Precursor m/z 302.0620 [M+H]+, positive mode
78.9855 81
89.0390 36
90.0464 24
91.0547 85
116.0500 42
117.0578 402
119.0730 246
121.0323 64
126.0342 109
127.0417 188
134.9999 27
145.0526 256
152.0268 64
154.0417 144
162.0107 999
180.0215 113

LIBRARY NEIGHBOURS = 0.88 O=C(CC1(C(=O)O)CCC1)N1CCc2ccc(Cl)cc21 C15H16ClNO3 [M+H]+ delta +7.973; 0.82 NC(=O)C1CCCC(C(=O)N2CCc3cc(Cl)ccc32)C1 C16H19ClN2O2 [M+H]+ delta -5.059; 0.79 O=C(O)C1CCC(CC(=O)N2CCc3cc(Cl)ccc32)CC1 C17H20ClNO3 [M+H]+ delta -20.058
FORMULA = C13H16ClNO3S
FRAGMENTS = 162.0107 C9H5ClN+; 154.0417 C8H9ClN+; 145.0526 C9H7NO+; 119.0730 C8H9N+; 117.0578 C8H7N+
NAME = 1-(4-chloro-2,3-dihydro-1H-indol-1-yl)-4-methanesulfonylbutan-1-one
SMILES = c1(Cl)cccc2c1CCN2C(=O)CCCS(C)(=O)=O
INSTRUMENT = Bruker timsTOF Pro 2
COLLISION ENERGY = 60 eV
CCS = 165.3
